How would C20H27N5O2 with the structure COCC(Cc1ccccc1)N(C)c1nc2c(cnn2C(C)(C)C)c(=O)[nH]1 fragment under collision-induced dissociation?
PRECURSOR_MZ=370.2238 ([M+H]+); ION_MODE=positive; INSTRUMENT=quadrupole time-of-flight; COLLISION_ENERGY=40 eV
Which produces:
mz         rel_int    Ion
--------------------------------
166.073    100        C6H8N5O+
91.055     83         C7H7+
282.136    78         C15H16N5O+
149.047    50         C6H5N4O+
314.162    47         C16H20N5O2+
117.071    40         C9H9+
190.073    25         C8H8N5O+
178.073    11
135.031    6          C5H3N4O+
222.099    5          C9H12N5O2+
226.098    3
Collision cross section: 188.2
